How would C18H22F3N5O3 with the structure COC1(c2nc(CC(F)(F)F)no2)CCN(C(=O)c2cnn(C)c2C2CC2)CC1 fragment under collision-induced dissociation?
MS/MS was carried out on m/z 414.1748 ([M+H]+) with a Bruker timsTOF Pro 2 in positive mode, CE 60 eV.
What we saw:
[
mass=77.0391, height=3
mass=80.0501, height=18
mass=92.0500, height=3
mass=93.0451, height=6
mass=93.0578, height=8
mass=94.0656, height=26
mass=104.0500, height=2
mass=105.0452, height=16
mass=106.0526, height=9
mass=121.0765, height=100
mass=123.0560, height=2
mass=149.0712, height=25
]
Collision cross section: 195.8
